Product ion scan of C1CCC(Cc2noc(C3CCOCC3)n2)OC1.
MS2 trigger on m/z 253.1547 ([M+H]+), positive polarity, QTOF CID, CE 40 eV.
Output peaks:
strong (>30%): 79.0545 81.0700 106.0651 111.0921 123.0923 124.0764 141.1028
medium (5-30%): 67.0542 80.0499 82.0529 82.0652 83.0494 85.0398 85.0645 95.0608 97.0649
